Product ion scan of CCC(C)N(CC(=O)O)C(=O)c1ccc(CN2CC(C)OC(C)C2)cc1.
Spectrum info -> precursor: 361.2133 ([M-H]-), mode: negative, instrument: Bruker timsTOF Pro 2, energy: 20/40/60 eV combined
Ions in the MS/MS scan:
361.214 100
204.139 60
315.209 27
317.224 18
261.161 17
146.061 10
260.152 8
299.213 5
258.137 4
259.144 3
229.134 3
144.045 3
CCS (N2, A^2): 199.0
